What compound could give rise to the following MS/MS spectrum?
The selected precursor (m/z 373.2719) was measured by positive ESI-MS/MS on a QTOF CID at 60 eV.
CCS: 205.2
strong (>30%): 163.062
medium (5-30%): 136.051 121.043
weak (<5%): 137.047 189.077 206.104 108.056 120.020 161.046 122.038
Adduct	[M+H]+
Precursor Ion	C20H33N6O+
Fragments	189.077 C9H9N4O+; 163.062 C7H7N4O+; 137.047 C5H5N4O+
Formula	C20H32N6O
Rdbe	8
Smiles	C1CCCC2(C1)CN(C(=O)Nc1cnc(N3CCNCC3)nc1)C2C(C)C
